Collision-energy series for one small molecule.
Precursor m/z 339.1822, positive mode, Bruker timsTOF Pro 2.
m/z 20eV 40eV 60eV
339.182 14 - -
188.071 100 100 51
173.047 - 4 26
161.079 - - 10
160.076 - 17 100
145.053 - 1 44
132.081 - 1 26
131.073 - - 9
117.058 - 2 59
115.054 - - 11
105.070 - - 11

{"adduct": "[M+H]+", "formula": "C19H22N4O2", "smiles": "Cn1cc(C2OCCCC2NCc2cc3ccccc3nc2O)cn1"}
